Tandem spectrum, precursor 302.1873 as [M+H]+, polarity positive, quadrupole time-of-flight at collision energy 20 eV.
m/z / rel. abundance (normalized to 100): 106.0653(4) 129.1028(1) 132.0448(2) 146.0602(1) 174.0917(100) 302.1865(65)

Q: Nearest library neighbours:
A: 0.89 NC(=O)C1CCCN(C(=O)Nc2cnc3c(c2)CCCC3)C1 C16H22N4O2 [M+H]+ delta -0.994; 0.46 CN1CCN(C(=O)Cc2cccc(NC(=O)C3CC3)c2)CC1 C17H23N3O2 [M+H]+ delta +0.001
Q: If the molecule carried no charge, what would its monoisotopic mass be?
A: 301.1790
Q: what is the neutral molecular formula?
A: C17H23N3O2
Q: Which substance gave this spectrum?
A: N-{2-[(4-acetylpiperazin-1-yl)methyl]phenyl}cyclopropanecarboxamide
Q: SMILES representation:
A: CC(=O)N1CCN(Cc2ccccc2NC(=O)C2CC2)CC1
